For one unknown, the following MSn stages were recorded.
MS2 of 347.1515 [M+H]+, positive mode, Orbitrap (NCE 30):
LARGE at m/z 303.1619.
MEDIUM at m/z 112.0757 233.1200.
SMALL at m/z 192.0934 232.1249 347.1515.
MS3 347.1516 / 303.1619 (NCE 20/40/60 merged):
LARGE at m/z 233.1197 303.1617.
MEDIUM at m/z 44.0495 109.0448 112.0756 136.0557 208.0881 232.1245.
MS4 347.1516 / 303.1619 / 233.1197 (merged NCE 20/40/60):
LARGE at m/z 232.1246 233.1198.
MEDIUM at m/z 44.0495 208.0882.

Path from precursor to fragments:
C17H20FN4O3+, minus CO2 gives C16H20FN4O+, minus C4H6O gives C12H14FN4+
Formula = C17H19FN4O3
Name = 3-{3-[(2-fluorophenyl)methyl]-5H,6H,7H,8H-[1,2,4]triazolo[4,3-a]pyrazin-7-yl}-2,2-dimethyl-3-oxopropanoic acid
Smiles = CC(C)(C(=O)O)C(=O)N1CCn2c(Cc3ccccc3F)nnc2C1
